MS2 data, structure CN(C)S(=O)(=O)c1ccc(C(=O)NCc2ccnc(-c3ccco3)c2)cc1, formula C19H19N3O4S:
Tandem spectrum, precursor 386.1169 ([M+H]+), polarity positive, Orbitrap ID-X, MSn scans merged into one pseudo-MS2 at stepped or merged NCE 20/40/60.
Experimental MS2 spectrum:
65.0385, int 49
89.0385, int 58
91.0541, int 132
109.0521, int 66
115.0541, int 292
116.0619, int 108
117.0698, int 299
143.0491, int 168
249.1022, int 113
250.1100, int 210
278.1051, int 126
386.1166, int 999
